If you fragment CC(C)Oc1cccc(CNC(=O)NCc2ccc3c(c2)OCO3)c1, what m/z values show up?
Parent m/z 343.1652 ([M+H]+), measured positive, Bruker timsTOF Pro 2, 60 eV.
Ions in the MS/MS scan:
{"mzs": [135.0443, 107.0491, 105.0335, 79.0538, 77.0382], "intensities": [100, 7, 17, 13, 43]}
CCS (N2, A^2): 184.7
